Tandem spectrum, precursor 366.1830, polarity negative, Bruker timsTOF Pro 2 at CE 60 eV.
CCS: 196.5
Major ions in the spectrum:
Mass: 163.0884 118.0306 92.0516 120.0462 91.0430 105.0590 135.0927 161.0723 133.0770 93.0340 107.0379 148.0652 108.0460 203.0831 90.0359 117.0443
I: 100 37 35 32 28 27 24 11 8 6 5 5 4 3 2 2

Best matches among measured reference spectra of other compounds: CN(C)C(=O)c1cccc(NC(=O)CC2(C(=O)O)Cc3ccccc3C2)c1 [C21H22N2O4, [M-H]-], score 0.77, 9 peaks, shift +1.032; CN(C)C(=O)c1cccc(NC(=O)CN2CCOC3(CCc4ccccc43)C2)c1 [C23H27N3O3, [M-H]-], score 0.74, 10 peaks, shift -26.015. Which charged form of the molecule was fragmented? [M-H]-. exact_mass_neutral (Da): 367.1896. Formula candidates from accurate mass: C21H25N3O3 (+1.9 ppm), C21H28ClF2N (+6.7 ppm), C26H25NO (-9.1 ppm); 49 CHNOPSFCl formulas within 10 ppm. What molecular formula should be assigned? C21H25N3O3. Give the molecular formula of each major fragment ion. 163.0884 C9H11N2O-, 120.0462 C7H6NO-, 118.0306 C7H4NO-, 92.0516 C6H6N-, 91.0430 C6H5N-. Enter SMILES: CCC1CN(CC(=O)Nc2cccc(C(=O)N(C)C)c2)c2ccccc2O1.
